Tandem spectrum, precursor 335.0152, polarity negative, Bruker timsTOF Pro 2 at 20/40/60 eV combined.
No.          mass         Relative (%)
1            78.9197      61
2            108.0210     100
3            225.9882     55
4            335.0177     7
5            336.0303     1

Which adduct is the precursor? [M-H]-
Monoisotopic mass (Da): 336.0222
Hallmark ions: 78.9197 = bromide
Neutral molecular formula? C13H13BrN4O2
Which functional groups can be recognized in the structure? amide; benzene ring; aryl bromide
Candidate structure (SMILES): CC1CN(C(=O)Cn2ccnn2)c2cc(Br)ccc2O1
